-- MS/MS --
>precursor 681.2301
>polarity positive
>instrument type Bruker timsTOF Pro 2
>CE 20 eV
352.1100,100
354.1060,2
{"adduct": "[2M+Na]+", "neutral_mass": "329.1198", "formula": "C17H19N3O2S"}
